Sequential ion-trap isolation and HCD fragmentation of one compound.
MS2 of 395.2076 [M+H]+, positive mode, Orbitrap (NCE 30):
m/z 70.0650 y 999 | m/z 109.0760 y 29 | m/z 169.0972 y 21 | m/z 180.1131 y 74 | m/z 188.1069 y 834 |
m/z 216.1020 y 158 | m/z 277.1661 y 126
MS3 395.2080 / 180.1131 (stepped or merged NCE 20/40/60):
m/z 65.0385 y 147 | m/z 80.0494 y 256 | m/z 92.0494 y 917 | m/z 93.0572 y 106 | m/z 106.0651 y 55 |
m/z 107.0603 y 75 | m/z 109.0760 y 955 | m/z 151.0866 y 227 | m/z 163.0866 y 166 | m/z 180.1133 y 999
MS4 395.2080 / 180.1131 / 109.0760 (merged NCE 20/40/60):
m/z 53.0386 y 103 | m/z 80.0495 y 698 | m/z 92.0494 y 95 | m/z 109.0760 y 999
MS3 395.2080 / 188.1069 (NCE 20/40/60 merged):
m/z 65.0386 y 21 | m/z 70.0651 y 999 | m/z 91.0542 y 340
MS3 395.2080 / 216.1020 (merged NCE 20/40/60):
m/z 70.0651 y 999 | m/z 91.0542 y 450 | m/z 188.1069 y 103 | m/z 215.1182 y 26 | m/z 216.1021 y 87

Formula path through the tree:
C22H27N4O3+, minus C13H13NO2 gives C9H14N3O+, minus C3H5NO gives C6H9N2+
C22H27N4O3+, minus C10H13N3O2 gives C12H14NO+
C22H27N4O3+, minus C9H13N3O gives C13H14NO2+
What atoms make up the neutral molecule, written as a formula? C22H26N4O3
Canonical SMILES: N1(C(=O)Cc2ccccc2)CCCC1C(=O)NCCC(=O)NCc1cccnc1
